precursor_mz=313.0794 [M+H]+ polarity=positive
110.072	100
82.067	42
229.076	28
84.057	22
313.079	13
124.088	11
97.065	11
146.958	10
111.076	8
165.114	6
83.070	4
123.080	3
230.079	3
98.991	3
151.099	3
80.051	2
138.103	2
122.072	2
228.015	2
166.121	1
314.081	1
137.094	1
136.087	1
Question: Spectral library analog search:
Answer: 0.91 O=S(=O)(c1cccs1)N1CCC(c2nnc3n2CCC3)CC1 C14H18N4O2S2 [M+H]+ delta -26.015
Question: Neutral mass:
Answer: 312.0715
Question: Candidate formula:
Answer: C12H16N4O2S2
Question: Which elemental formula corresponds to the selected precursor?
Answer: C12H17N4O2S2+
Question: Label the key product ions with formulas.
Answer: 229.076 C8H13N4O2S+; 124.088 C6H10N3+; 110.072 C5H8N3+; 84.057 C3H6N3+; 82.067 C5H8N+
Question: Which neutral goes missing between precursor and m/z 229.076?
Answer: C4H4S
Question: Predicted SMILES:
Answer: Cn1cnnc1C1CCN(S(=O)(=O)c2cccs2)CC1
Question: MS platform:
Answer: Bruker timsTOF Pro 2
Question: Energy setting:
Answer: 40 eV
Question: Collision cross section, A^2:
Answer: 165.3
